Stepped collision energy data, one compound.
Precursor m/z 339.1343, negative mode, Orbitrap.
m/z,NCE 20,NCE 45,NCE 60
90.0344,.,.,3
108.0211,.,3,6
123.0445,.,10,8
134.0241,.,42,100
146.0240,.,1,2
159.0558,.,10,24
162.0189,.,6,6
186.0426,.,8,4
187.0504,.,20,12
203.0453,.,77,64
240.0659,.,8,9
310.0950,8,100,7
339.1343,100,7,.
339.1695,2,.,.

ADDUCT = [M-H]-
FORMULA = C19H20N2O4
SMILES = c1c(OCC)ccc(-c2n[nH]c(C)c2Oc2cccc(OC)c2)c1O
